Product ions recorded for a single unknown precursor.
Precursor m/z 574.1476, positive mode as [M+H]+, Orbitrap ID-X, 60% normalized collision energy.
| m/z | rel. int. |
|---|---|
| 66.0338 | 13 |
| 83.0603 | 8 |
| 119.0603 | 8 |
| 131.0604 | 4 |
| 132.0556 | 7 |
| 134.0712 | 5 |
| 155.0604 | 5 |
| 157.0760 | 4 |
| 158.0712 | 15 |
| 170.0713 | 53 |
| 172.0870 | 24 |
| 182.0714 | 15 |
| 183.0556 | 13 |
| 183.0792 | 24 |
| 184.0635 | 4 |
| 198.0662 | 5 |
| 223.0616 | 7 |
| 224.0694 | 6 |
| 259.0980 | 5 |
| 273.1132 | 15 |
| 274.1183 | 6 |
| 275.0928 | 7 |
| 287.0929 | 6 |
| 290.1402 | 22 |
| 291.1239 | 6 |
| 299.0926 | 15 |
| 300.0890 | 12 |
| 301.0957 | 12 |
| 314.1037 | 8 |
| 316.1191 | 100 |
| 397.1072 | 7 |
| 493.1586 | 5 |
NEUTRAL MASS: 573.1406
PRECURSOR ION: C25H23F3N7O4S+
FRAGMENTS: 316.1191 C18H14N5O+, 172.0870 C10H10N3+, 170.0713 C10H8N3+
FORMULA: C25H22F3N7O4S
RDBE: 17
CLASS: Organonitrogen compounds / Amines
GROUPS: aniline nitrogen, sulfonamide, urea, benzene ring, pyrimidine, trifluoromethyl
SMILES: CN(c1ccc(NC(=O)Nc2ccc(OC(F)(F)F)cc2)cc1)c1ccnc(Nc2cccc(S(N)(=O)=O)c2)n1
